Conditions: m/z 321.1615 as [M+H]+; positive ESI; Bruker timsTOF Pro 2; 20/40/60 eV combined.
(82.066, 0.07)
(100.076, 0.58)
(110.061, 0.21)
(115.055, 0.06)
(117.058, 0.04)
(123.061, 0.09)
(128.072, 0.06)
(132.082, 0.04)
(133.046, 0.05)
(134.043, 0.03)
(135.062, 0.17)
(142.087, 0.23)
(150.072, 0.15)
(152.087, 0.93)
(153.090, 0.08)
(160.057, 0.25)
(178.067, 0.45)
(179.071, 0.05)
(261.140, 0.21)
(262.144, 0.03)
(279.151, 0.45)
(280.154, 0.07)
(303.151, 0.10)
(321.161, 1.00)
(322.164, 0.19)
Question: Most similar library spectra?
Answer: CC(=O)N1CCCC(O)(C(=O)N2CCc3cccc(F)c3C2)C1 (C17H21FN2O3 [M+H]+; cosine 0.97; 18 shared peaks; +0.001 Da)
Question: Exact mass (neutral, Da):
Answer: 320.1536
Question: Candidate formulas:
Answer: C14H22F2N2O4 (-1.7 ppm), C17H21FN2O3 (+1.9 ppm), C16H26ClFO3 (-3.8 ppm), C11H23F3N2O5 (-5.3 ppm); 33 CHNOPSFCl formulas within 10 ppm
Question: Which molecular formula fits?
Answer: C17H21FN2O3
Question: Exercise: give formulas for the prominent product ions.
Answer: 279.151 C15H20FN2O2+; 152.087 C9H11FN+; 100.076 C5H10NO+
Question: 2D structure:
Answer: CC(=O)N1CCCC(O)(C(=O)N2CCc3cc(F)ccc3C2)C1
